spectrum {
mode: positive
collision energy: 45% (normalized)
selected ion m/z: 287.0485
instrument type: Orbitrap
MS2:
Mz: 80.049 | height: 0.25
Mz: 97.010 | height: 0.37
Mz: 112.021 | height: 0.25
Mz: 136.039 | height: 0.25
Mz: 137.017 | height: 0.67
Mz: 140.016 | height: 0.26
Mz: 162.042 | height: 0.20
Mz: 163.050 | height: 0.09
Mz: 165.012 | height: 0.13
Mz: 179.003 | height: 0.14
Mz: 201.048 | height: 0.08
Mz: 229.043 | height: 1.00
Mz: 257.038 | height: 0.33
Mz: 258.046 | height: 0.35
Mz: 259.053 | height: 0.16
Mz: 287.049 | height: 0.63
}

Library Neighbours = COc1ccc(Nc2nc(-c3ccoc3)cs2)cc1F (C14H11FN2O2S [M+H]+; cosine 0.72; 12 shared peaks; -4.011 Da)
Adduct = [M+H]+
Formula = C14H10N2O3S
Fragments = 258.046 C13H10N2O2S+, 257.038 C13H9N2O2S+, 229.043 C12H9N2OS+, 137.017 C6H5N2S+, 80.049 C5H6N+
Smiles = c1cc(-c2csc(Nc3ccc4c(c3)OCO4)n2)co1
